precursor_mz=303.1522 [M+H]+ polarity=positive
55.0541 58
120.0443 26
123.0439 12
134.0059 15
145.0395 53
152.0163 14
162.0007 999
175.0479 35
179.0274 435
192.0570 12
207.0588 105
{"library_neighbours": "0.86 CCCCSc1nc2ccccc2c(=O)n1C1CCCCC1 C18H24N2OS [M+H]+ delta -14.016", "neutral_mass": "302.1453", "formula": "C17H22N2OS", "fragments": "207.0588 C10H11N2OS+, 179.0274 C8H7N2OS+, 162.0007 C8H4NOS+", "instrument": "Orbitrap ID-X", "collision_energy": "NCE 60"}
